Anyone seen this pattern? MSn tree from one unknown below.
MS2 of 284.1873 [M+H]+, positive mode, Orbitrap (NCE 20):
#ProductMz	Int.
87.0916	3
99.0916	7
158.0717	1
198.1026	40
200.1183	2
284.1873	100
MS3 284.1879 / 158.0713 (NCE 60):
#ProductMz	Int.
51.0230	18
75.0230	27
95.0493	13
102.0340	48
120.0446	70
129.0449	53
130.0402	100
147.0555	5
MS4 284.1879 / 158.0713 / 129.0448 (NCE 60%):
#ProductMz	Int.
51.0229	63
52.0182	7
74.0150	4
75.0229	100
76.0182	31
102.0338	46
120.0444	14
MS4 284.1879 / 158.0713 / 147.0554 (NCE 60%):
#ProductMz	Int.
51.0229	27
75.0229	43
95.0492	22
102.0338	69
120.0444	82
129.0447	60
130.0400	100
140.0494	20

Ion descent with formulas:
C16H22N5+, minus C7H14N2 gives C9H8N3+, minus CH3N gives C8H5N2+
Formula: C16H21N5
Smiles: c1ccc2nc(N3CCC(N4CCNCC4)C3)cnc2c1
